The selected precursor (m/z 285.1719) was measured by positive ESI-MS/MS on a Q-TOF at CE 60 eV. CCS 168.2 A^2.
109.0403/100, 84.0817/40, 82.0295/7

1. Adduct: [M+H]+
2. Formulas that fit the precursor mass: C13H21FN4O2 (-0.8 ppm), C16H20N4O (+3.2 ppm), C15H25ClN2O (-3.2 ppm), C8H24N6O3S (+5.5 ppm), C11H20F4N4 (+7.8 ppm); 16 CHNOPSFCl formulas within 10 ppm
3. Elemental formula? C16H20N4O
4. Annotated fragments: 109.0403 C5H5N2O+, 84.0817 C5H10N+, 82.0295 C4H4NO+
5. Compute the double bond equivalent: 9
6. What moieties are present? amide, aniline nitrogen, benzene ring, piperidine, pyrazole
7. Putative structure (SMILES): Cc1[nH]ncc1C(=O)N1CCCC(Nc2ccccc2)C1
